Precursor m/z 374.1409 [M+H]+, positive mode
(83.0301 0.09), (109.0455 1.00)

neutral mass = 373.1326
formula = C20H20FNO5
precursor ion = C20H21FNO5+
fragments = 109.0455 C7H6F+
diagnostic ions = 109.0455 = fluorobenzyl
smiles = O=C(O)CC1CN(C(=O)c2ccccc2OCc2ccc(F)cc2)CCO1
instrument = Bruker timsTOF Pro 2
collision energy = 60 eV
